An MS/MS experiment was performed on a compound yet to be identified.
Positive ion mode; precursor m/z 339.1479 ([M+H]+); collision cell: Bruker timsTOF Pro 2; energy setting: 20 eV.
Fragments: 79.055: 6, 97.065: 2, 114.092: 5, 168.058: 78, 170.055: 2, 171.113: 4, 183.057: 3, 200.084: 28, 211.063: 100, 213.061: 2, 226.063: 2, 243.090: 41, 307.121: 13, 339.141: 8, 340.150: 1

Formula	C17H23ClN2O3
Smiles	COC(c1ccccc1Cl)C(C)NC(=O)NC1C=CC(CO)C1
